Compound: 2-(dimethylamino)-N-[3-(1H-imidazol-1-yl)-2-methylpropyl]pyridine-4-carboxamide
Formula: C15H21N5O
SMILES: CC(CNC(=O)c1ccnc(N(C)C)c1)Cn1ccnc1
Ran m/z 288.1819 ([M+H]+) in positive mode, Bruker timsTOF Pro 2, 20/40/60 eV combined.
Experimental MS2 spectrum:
220.1450/100  94.0655/67  149.0713/63  121.0765/43  288.1821/15  79.0418/8  178.0980/6  80.0495/5  78.0341/2
